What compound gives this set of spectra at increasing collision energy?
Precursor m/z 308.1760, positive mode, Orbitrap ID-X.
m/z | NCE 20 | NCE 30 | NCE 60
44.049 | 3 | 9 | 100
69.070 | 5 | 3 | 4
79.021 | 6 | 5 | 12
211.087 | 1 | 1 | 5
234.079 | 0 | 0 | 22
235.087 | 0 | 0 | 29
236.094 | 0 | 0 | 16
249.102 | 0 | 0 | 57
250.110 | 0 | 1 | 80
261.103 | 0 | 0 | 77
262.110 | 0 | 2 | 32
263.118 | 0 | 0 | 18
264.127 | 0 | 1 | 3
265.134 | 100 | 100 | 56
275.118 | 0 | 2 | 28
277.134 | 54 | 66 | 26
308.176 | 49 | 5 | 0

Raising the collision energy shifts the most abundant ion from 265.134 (C17H17N2O+) to 44.049 (C2H6N+).
Adduct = [M+H]+
Fragments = 277.134 C18H17N2O+, 275.118 C18H15N2O+, 265.134 C17H17N2O+, 263.118 C17H15N2O+, 262.110 C17H14N2O+, 261.103 C17H13N2O+, 250.110 C16H14N2O+, 249.102 C16H13N2O+
Formula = C19H21N3O
Name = Alcaftadine
Smiles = C1Cc2ccccc2C(=C2CCN(C)CC2)c2ncc(C=O)n21
